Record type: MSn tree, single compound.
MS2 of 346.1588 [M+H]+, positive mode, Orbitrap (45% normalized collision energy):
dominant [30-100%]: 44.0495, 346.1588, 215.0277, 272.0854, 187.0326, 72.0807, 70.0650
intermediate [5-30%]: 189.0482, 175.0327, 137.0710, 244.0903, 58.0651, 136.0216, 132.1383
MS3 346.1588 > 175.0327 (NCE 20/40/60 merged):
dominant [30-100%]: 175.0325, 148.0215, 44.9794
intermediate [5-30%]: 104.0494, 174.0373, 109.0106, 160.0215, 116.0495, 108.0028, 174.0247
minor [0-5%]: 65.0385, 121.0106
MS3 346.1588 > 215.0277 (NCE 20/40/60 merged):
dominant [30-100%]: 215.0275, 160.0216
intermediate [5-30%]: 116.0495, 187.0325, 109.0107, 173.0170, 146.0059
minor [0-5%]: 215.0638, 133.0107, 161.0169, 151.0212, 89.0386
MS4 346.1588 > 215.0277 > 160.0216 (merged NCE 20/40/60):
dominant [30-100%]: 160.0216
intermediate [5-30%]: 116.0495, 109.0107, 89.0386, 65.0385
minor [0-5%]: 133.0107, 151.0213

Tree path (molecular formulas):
C18H24N3O2S+ -(C9H17NO2)-> C9H7N2S+
C18H24N3O2S+ -(C7H17NO)-> C11H7N2OS+ -(C2HNO)-> C9H6NS+
Q: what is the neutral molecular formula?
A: C18H23N3O2S
Q: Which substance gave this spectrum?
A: (Chimeric precursor selection)
Q: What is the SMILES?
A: CCCCOCCCN1CC(=O)C(c2nc3ccccc3s2)=C1N
